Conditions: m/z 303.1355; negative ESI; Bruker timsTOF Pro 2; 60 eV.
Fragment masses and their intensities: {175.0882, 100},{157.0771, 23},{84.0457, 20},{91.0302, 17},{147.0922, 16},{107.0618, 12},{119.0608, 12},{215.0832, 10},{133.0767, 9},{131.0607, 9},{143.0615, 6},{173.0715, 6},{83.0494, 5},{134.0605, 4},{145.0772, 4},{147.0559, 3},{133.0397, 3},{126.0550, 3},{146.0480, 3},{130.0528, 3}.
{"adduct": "[M-H]-", "neutral_mass": "304.1423", "precursor_ion": "C16H19N2O4-", "formula": "C16H20N2O4", "smiles": "CC(C)(CC(=O)Nc1cccc(N2CCCC2=O)c1)C(=O)O"}
